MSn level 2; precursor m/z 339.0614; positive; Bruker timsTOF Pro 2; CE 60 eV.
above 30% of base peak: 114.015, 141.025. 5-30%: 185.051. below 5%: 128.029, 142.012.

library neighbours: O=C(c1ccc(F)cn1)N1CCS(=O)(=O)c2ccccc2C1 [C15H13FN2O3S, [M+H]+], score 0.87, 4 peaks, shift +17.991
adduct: [M+H]+
formula: C15H12F2N2O3S
fragments: 141.025 C6H3F2N2+, 114.015 C5H2F2N+
smiles: O=C(c1ncc(F)cc1F)N1CCS(=O)(=O)c2ccccc2C1
